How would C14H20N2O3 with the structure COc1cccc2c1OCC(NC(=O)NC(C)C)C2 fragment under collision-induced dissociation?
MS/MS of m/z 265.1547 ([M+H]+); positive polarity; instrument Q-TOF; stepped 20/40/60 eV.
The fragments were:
Peak m/z,Height,label
77.0391,19,C6H5+
79.0547,9,C6H7+
91.0551,13,C7H7+
94.0419,8,C6H6O+
103.0550,54,C8H7+
105.0707,15,C8H9+
109.0654,5,C7H9O+
120.0582,6,C8H8O+
122.0370,11,C7H6O2+
131.0498,18,C9H7O+
135.0813,20,C9H11O+
137.0606,76,C8H9O2+
148.0528,4,C9H8O2+
163.0762,100,C10H11O2+
180.1025,51,C10H14NO2+
265.1558,72,C14H21N2O3+
